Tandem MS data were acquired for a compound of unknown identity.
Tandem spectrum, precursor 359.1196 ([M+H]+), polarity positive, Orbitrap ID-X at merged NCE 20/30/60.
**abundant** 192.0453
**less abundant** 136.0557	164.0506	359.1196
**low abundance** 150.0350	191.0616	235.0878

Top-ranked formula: C19H16F2N2O3. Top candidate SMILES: O=C1CCc2cc(C(=O)N3CCOc4cccc(F)c4C3)c(F)cc2N1.
